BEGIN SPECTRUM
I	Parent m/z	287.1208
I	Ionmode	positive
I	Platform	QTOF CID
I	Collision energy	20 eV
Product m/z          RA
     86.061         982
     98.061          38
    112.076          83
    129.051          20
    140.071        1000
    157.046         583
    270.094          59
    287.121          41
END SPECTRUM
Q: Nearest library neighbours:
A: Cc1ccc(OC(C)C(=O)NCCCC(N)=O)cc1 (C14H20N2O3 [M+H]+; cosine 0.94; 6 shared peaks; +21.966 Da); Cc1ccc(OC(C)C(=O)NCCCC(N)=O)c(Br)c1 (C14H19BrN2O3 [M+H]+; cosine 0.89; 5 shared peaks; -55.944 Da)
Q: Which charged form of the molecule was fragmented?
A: [M+H]+
Q: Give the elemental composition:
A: C13H16F2N2O3
Q: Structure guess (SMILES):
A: CC(Oc1ccc(F)c(F)c1)C(=O)NCCCC(N)=O
